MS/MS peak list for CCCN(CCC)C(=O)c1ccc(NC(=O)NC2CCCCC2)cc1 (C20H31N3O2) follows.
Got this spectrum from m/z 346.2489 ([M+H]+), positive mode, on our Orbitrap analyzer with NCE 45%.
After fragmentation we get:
faint, <5%: 43.0540 163.0499 245.1285 346.2492
intense, >30%: 120.0439 146.0232 247.1441
